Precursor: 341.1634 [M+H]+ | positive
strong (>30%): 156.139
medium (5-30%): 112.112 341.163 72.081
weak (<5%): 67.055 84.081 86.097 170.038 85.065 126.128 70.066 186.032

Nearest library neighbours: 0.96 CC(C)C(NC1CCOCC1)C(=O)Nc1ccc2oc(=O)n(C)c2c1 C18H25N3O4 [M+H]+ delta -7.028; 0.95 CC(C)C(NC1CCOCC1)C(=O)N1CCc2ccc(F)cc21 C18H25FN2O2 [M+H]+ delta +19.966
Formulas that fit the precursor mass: C9H25N8O2PS (+0.7 ppm), C17H25ClN2O3 (+2.2 ppm), C15H30ClO4P (-2.6 ppm), C16H30Cl2O3 (-3.2 ppm), C14H24F3N2O2P (+9.9 ppm); 49 CHNOPSFCl formulas within 10 ppm
Based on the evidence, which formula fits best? C17H25ClN2O3
Main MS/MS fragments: 156.139 C9H18NO+; 112.112 C7H14N+; 72.081 C4H10N+
SMILES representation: COc1ccc(NC(=O)C(NC2CCOCC2)C(C)C)cc1Cl
Library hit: N-(3-chloro-4-methoxyphenyl)-3-methyl-2-[(oxan-4-yl)amino]butanamide
MS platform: Bruker timsTOF Pro 2
Collision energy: stepped 20/40/60 eV
Collision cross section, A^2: 189.8
